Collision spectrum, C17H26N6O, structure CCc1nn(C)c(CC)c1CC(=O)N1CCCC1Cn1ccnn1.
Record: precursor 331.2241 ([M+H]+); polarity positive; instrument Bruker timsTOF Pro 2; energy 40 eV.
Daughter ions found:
picco 84.0813 int. 4 C5H10N+
picco 123.0921 int. 5 C7H11N2+
picco 151.1234 int. 100 C9H15N2+
picco 179.1184 int. 7 C10H15N2O+
picco 232.1813 int. 3 C14H22N3+
picco 262.1918 int. 21 C15H24N3O+
Ion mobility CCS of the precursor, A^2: 173.9
